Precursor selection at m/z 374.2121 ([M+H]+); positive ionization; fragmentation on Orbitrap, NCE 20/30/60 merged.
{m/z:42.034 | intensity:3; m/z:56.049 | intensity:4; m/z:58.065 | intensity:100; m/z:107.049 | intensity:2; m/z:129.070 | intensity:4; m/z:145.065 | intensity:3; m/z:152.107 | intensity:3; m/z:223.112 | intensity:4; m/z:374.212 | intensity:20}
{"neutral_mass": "373.2042", "candidate_formulas": "C17H29ClFN5O (+1.0 ppm), C25H27NO2 (+1.7 ppm), C15H34ClFN3O2P (-3.5 ppm), C17H31F4NOS (-3.8 ppm), C20H28ClN5 (+4.0 ppm); 24 CHNOPSFCl formulas within 5 ppm", "formula": "C25H27NO2", "class": "Phenylpropanoids and polyketides / Stilbenes", "name": "Endoxifen", "smiles": "CCC(=C(c1ccc(O)cc1)c1ccc(OCCNC)cc1)c1ccccc1", "reported_from": "Homo sapiens"}
